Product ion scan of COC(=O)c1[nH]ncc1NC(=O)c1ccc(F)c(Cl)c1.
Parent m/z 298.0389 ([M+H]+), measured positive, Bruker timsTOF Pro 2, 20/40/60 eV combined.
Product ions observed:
strong (>30%): 156.986 128.991 266.014 136.015
medium (5-30%): 108.984 280.029
weak (<5%): 74.016
Ion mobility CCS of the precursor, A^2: 251.4
